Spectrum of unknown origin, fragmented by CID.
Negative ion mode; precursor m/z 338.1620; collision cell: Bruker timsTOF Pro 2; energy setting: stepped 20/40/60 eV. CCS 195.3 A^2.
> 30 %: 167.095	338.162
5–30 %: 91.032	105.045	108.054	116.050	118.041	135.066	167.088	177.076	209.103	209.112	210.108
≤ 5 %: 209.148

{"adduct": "[M-H]-", "formula": "C18H21N5O2", "groups": "amide; methoxy; benzene ring; indole; pyrrolidine", "name": "3-(1H-indol-3-yl)-1-[(2S,4R)-4-methoxy-2-(1H-1,2,4-triazol-5-yl)pyrrolidin-1-yl]propan-1-one", "smiles": "c1[nH]c2ccccc2c1CCC(=O)N1CC(OC)CC1c1ncn[nH]1"}
